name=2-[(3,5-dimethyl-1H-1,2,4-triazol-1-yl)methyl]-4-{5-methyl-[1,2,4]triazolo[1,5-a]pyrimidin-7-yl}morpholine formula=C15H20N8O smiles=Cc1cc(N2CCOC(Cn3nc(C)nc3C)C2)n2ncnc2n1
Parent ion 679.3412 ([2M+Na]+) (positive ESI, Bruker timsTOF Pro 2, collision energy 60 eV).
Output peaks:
95.0597  20 C5H7N2+; 120.0810  87; 120.0844  32; 136.0768  25; 136.0859  44 C7H10N3+; 146.0946  21
146.0984  35; 172.1133  42; 174.1278  69; 194.1062  21; 203.1617  30; 232.1197  64 C11H14N5O+
351.1660  1000 C15H20N8NaO+
